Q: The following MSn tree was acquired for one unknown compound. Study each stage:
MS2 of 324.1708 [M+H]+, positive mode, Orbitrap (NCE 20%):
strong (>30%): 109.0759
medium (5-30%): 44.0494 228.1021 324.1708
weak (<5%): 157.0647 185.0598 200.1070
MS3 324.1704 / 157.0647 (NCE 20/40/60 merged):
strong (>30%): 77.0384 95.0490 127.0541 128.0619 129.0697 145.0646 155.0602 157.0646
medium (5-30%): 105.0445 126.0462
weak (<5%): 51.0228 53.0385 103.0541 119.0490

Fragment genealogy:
C19H22N3O2+, minus C8H13N3O gives C11H9O+
- Which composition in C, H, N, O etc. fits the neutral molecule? C19H21N3O2
- Enter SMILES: Cc1nn(C)cc1CN(C)C(=O)COc1ccc2ccccc2c1
